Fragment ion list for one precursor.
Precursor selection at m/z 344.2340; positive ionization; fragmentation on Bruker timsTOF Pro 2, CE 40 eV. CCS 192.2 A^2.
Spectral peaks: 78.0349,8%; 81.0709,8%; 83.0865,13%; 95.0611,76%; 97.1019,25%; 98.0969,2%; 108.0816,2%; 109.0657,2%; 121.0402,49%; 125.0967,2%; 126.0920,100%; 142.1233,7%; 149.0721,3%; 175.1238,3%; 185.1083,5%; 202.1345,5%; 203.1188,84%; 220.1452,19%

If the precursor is [M+H]+, then M = 344.2340 - 1.0073 = 343.2267 Da.
Within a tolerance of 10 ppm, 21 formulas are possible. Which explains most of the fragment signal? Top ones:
C17H30FN3O3 -1.2 ppm, 52%
C20H29N3O2 +2.2 ppm, 93%
C13H26FN9O +6.7 ppm, 70%
C17H33N3O2S -7.6 ppm, 52%
best_formula=C20H29N3O2 ppm_error=+2.2 rdbe=8
Fragments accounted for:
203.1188 C12H15N2O+, loss of C8H15NO
126.0920 C7H12NO+, loss of C13H18N2O
121.0402 C6H5N2O+, loss of C14H25NO
97.1019 C7H13+, loss of C13H17N3O2
95.0611 C5H7N2+, loss of C15H23NO2
Substructure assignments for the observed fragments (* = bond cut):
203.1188 *C1CCC(C(=O)Nc2cccnc2)CC1
121.0402 *C(=O)Nc1cccnc1
97.1019 *CC1CCCCC1
95.0611 *Nc1cccnc1
With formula C20H29N3O2, the structure that explains the spectrum is O=C(CC1CCCCC1)NC1CCC(C(=O)Nc2cccnc2)CC1.
